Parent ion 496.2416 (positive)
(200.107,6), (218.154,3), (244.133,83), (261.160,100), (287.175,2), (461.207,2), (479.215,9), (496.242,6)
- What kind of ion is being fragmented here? [M+H]+
- So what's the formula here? C25H32F3N3O4
- Assign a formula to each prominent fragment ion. 479.215 C25H30F3N2O4+; 261.160 C15H21N2O2+; 244.133 C15H18NO2+; 200.107 C13H14NO+
- Losses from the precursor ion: H3N (ammonia) to 479.215
- Key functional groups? amide; alcohol; secondary amine; aniline nitrogen; benzene ring; trifluoromethyl
- Give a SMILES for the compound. CC(Cc1cc2c(c(C(N)=O)c1)N(CCCO)CC2)NCCOc1ccccc1OCC(F)(F)F
- Any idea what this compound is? Silodosin
- Instrument: Orbitrap ID-X
- CE: NCE 20%
